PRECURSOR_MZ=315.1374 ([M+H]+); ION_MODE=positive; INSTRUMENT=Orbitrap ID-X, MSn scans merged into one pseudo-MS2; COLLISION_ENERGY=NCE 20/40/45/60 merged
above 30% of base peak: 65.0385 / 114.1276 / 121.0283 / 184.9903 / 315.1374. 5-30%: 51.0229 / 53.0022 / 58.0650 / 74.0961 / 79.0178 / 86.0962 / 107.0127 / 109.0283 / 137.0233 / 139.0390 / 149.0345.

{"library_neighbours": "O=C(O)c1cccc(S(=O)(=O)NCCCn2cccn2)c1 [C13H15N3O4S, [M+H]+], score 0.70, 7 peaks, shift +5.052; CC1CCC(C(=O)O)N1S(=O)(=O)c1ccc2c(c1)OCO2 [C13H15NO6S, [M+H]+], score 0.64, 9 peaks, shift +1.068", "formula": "C14H22N2O4S", "rdbe": "5", "smiles": "CCN(CC)C(C)CNS(=O)(=O)c1ccc2c(c1)OCO2"}
